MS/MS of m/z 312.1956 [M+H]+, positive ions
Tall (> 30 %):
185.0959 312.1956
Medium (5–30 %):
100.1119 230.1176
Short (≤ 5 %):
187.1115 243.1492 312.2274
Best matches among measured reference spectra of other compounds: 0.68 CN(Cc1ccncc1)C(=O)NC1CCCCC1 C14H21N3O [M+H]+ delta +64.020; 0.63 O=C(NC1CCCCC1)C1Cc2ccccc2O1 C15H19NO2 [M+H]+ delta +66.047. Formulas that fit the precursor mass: C20H25NO2 (-0.7 ppm), C12H27ClFN5O (-1.6 ppm), C13H25N7S (-2.9 ppm), C13H22FN7O (+4.3 ppm), C17H26FNO3 (-4.3 ppm); 12 CHNOPSFCl formulas within 5 ppm. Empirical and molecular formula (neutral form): C20H25NO2. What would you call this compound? N-cyclohexyl-2-(6-methoxy-2-naphthyl)propanamide. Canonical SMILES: C1CCCCC1NC(=O)C(C)c1ccc2cc(OC)ccc2c1. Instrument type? Orbitrap ID-X. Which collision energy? NCE 20.
